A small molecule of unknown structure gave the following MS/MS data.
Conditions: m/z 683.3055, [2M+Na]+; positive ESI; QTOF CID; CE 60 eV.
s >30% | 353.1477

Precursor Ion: C36H44N4NaO8+
Fragments: 353.1477 C18H22N2NaO4+
Formula: C18H22N2O4
Rdbe: 9
Smiles: CCCOc1ccc2c(c1)OCC(C(=O)N1CCC(C(N)=O)C1)=C2
